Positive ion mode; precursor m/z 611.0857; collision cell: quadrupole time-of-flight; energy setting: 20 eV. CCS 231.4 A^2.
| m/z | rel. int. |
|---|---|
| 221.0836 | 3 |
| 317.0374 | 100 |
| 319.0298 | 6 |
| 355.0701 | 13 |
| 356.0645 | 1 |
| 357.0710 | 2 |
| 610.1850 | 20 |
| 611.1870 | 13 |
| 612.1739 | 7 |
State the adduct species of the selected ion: [2M+Na]+. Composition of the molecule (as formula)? C13H11FN2O3S. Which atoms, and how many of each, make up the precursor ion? C26H22F2N4NaO6S2+.
